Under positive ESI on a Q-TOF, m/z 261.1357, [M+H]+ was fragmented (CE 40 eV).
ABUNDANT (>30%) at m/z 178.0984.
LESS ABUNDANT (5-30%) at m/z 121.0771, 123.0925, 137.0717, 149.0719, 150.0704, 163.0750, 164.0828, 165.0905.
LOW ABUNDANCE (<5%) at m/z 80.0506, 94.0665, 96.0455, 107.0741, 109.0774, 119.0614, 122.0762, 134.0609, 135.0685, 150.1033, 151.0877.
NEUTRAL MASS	260.1273
PRECURSOR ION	C13H17N4O2+
FRAGMENTS	178.0984 C9H12N3O+; 164.0828 C8H10N3O+; 149.0719 C8H9N2O+; 123.0925 C7H11N2+; 121.0771 C7H9N2+
FORMULA	C13H16N4O2
RDBE	8
GROUPS	tertiary amine
NAME	2-methyl-6-[(3-methyl-1,2-oxazol-5-yl)methyl]-2H,3H,5H,6H,7H,8H-pyrido[4,3-c]pyridazin-3-one
SMILES	Cc1cc(CN2CCc3nn(C)c(=O)cc3C2)on1
